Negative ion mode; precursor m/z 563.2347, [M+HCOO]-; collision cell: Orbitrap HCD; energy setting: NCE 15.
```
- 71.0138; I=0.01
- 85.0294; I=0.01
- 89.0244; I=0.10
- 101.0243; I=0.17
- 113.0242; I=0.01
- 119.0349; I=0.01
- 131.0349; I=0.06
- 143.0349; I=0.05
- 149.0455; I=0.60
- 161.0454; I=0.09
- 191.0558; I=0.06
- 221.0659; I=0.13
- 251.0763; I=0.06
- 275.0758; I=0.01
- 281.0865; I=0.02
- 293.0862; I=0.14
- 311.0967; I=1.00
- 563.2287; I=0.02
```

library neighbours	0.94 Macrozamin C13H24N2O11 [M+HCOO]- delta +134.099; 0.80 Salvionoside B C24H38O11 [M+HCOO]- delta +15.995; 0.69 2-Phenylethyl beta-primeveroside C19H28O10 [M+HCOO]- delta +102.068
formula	C24H38O12
fragments	311.0967 C11H19O10-; 293.0862 C11H17O9-; 251.0763 C9H15O8-; 221.0659 C8H13O7-; 161.0454 C6H9O5-; 149.0455 C5H9O5-; 101.0243 C4H5O3-; 89.0244 C3H5O3-
class	Prenol lipids / Terpene glycosides
groups	ketone, alcohol, glycoside
smiles	CC(=O)C=C=C1C(C)(C)CC(O)CC1(C)OC1OC(COC2OCC(O)(CO)C2O)C(O)C(O)C1O
